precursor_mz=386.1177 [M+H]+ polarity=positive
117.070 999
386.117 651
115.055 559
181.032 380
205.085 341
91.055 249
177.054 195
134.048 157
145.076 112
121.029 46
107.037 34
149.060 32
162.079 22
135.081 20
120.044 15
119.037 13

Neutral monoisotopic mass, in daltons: 385.1096
State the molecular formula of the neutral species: C19H19N3O4S
Give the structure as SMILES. O=S(=O)(Nc1nnc(-c2ccc(OCC)cc2)o1)c1ccc2c(c1)CCC2
Putative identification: N-[5-(4-ethoxyphenyl)-1,3,4-oxadiazol-2-yl]-2,3-dihydro-1H-indene-5-sulfonamide
Instrument: Bruker timsTOF Pro 2
Which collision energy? 20/40/60 eV combined
CCS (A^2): 199.1
